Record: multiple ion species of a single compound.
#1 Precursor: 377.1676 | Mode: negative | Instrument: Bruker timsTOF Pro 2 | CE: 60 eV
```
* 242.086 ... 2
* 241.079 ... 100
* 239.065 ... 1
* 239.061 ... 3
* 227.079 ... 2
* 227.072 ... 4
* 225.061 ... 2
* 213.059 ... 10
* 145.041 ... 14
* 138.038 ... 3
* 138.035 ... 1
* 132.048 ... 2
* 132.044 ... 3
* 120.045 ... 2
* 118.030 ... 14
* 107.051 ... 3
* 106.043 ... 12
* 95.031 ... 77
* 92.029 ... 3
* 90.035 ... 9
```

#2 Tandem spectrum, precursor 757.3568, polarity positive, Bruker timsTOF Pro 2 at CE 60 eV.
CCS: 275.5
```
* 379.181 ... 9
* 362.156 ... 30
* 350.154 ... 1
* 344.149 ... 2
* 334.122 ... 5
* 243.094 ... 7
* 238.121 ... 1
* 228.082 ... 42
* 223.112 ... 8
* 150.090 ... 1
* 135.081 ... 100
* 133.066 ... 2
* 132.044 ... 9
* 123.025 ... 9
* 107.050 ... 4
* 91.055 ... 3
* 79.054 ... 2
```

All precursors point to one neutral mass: 378.1749 from 377.1676 as [M-H]-, 378.1748 from 757.3568 as [2M+H]+.
Formula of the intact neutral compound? C23H23FN2O2. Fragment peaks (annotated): from the [M-H]- precursor, 241.079 C14H10FN2O-; 145.041 C8H5N2O-; 118.030 C7H4NO-; 106.043 C7H6O-; 95.031 C6H4F-. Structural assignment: CCOc1cccc(CNCc2cccc(NC(=O)c3ccc(F)cc3)c2)c1.
